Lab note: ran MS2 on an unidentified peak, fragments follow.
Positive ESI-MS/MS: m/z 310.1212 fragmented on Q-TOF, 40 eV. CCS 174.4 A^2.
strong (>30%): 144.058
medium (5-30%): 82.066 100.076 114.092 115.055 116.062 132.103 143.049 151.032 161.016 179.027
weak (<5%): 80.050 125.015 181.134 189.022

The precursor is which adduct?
[M+H]+
Based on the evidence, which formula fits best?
C16H20ClNO3
Tentative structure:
COC1CC(CO)N(C(=O)C2CC2c2cccc(Cl)c2)C1
Compound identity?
[(2S,4S)-1-[(1RS,2RS)-2-(3-chlorophenyl)cyclopropanecarbonyl]-4-methoxypyrrolidin-2-yl]methanol
